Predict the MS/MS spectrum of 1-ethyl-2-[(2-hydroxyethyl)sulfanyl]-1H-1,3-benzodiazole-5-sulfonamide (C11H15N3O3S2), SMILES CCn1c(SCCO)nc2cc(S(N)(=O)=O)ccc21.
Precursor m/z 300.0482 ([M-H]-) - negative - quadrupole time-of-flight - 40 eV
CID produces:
tall:
162.013 [C7H4N3S-] 191.052
medium:
256.020 [C9H10N3O2S2-] 163.024 133.040 224.046 224.055 196.024 196.019 [C7H6N3O2S-] 227.996 257.030
Ion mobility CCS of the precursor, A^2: 175.4
